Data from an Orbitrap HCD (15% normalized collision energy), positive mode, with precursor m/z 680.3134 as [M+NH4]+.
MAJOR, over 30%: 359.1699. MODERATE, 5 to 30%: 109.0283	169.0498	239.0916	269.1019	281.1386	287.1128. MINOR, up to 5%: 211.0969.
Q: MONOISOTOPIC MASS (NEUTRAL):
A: 662.2786
Q: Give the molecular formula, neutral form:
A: C30H46O16
Q: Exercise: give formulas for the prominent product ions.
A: 359.1699 C17H27O8+, 287.1128 C13H19O7+, 281.1386 C15H21O5+, 269.1019 C13H17O6+, 239.0916 C12H15O5+, 169.0498 C8H9O4+, 109.0283 C6H5O2+
Q: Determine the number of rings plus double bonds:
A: 8
Q: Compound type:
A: Lipids and lipid-like molecules > Saccharolipids
Q: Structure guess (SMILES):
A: CC=C(C)C(=O)OC1C(OC2(COC(=O)CC(C)C)OC(COC(=O)C(C)C)C(OC(C)=O)C2O)OC(COC(C)=O)C(O)C1O
